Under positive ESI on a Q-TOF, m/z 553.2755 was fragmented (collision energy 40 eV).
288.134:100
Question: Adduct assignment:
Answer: [2M+Na]+
Question: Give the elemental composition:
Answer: C13H19N3O3
